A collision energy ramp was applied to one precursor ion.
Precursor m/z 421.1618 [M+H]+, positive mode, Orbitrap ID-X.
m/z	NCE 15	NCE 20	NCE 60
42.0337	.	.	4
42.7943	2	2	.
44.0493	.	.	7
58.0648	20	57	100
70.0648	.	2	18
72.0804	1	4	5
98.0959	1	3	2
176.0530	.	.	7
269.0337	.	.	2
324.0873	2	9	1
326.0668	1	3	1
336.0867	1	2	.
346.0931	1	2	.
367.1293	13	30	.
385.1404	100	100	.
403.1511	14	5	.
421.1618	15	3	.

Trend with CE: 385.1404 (C21H25N2OS2+) dominant early, 58.0648 (C3H8N+) dominant late.
fragments: 403.1511 C21H27N2O2S2+, 385.1404 C21H25N2OS2+, 367.1293 C21H23N2S2+, 70.0648 C4H8N+, 58.0648 C3H8N+
formula: C21H28N2O3S2
smiles: CN1CCC(O)(c2ccsc2C(=O)c2sccc2C2(O)CCN(C)CC2)CC1
